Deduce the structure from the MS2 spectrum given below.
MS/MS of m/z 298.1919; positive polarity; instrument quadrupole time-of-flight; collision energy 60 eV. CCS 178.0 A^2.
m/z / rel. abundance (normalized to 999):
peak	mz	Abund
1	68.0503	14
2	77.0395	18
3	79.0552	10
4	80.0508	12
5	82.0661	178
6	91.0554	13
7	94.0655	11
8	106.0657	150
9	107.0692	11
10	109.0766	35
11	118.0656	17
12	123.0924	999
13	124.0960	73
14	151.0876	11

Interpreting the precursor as [M+H]+ gives M = 298.1919 - 1.0073, i.e. 297.1846 Da.
Of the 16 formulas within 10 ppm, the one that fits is C18H23N3O (+1.7 ppm, RDBE 9).
Working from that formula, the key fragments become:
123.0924 C7H11N2+, loss of C11H13NO
109.0766 C6H9N2+, loss of C12H15NO
106.0657 C7H8N+, loss of C11H16N2O
The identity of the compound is Cc1nn(C)c(C)c1CC(=O)Nc1cccc2c1CCCC2, formula C18H23N3O.
